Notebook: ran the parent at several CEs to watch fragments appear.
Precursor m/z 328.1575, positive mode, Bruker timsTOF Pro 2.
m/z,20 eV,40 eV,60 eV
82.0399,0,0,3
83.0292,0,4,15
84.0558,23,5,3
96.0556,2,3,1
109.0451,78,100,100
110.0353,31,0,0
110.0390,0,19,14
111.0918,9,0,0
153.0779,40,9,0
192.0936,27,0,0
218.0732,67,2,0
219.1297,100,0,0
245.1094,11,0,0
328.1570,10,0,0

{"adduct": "[M+H]+", "formula": "C17H18FN5O", "smiles": "O=C(NCCn1cccc1)Nc1ccnn1Cc1ccc(F)cc1"}
